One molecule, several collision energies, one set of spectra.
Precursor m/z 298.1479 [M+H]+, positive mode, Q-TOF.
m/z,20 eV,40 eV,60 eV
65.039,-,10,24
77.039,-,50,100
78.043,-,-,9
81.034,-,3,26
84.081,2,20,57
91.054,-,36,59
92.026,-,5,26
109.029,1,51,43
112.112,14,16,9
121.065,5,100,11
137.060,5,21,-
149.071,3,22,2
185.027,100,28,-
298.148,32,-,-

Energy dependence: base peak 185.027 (C8H9O3S+) at low CE -> 77.039 (C6H5+) at high CE.
Can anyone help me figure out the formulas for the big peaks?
185.027 C8H9O3S+, 121.065 C8H9O+, 112.112 C7H14N+, 92.026 C6H4O+, 91.054 C7H7+, 84.081 C5H10N+, 77.039 C6H5+, 65.039 C5H5+
Which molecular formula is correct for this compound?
C15H23NO3S
SMILES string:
CCOc1ccc(S(=O)(=O)N2CCCCC2CC)cc1
Title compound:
(2R)-1-(4-ethoxybenzenesulfonyl)-2-ethylpiperidine
